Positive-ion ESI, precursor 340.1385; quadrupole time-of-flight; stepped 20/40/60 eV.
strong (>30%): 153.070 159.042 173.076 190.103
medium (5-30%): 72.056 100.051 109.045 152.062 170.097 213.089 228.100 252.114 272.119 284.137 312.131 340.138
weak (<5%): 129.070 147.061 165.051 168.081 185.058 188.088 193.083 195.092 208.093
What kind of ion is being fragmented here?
[M+H]+
Peak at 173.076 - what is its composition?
C12H10F+
Molecular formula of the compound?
C15H16F3N5O
Rings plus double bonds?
9
Substructure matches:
amide; benzene ring; trifluoromethyl
What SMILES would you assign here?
c1cccc(C2CCCC2NC(=O)Cn2cnnn2)c1C(F)(F)F
